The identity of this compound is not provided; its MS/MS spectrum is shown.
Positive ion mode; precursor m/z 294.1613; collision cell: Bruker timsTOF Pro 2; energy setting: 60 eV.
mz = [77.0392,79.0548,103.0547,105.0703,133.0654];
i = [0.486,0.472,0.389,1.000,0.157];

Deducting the [M+H]+ adduct from the precursor gives 294.1613 - 1.0073 = 293.1540 Da.
Mass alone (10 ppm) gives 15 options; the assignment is C18H19N3O, error +4.1 ppm, RDBE 11.
What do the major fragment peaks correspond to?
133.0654 C9H9O+, loss of C9H11N3
105.0703 C8H9+, loss of C10H11N3O
103.0547 C8H7+, loss of C10H13N3O
77.0392 C6H5+, loss of C12H15N3O; phenyl
Confirmed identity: N-(2-cyanoethyl)-2,4-dimethyl-N-[(pyridin-2-yl)methyl]benzamide, C18H19N3O, Cc1ccc(C(=O)N(CCC#N)Cc2ccccn2)c(C)c1
